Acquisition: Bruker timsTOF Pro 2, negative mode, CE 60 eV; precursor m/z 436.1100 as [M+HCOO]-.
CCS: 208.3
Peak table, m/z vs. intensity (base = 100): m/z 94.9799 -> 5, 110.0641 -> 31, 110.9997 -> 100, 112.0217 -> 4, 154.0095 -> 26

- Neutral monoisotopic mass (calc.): 391.1121
- Formula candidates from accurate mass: C19H22ClN3O2S (-0.8 ppm), C18H11F2N9 (+3.2 ppm), C24H19ClFNO (-5.4 ppm), C12H22ClF3N5O2P (-8.6 ppm); 141 CHNOPSFCl formulas within 10 ppm
- Chemical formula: C19H22ClN3O2S
- Annotation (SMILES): Cc1nc(CCNC(=O)C2CCN(C(=O)c3ccc(Cl)cc3)CC2)cs1
